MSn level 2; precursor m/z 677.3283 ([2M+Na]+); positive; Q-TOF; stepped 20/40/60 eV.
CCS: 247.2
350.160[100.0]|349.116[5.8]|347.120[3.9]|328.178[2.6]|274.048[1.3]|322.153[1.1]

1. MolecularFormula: C17H21N5O2
2. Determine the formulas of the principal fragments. 350.160 C17H21N5NaO2+
3. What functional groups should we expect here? amide; lactam; benzene ring
4. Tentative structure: Cc1c(CC(=O)N2CCCNC(=O)C2C)nnn1-c1ccccc1
